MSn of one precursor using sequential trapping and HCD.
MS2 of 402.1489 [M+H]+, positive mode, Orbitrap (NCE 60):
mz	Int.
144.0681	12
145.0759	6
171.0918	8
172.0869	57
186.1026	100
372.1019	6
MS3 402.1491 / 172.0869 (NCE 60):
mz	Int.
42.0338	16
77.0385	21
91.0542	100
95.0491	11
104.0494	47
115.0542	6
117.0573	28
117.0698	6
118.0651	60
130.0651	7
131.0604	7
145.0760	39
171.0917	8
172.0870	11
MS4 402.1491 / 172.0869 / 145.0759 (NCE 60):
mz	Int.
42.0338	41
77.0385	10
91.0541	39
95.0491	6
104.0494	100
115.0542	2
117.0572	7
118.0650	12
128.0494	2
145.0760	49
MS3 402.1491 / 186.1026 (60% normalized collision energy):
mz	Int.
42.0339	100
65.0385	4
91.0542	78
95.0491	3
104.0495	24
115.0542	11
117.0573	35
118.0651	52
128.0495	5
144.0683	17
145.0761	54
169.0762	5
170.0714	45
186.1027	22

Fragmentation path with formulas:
C20H24N3O4S+, minus C10H14O4S gives C10H10N3+, minus CHN gives C9H9N2+
C20H24N3O4S+, minus C9H12O4S gives C11H12N3+
- Formula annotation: C20H23N3O4S
- Connectivity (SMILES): COc1cc(S(=O)(=O)NC(C)c2ccc(-n3ccnc3)cc2)c(OC)cc1C
